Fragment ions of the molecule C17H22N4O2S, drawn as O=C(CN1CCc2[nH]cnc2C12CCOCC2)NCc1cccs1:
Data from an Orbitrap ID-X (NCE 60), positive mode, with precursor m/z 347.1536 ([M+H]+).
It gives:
97.0107 (100)
108.0809 (3)
120.0810 (3)
133.0762 (5)
135.0918 (24)
147.0919 (11)
148.0997 (6)
159.0918 (3)
175.0869 (6)
192.1134 (30)
204.1134 (27)
288.1170 (32)
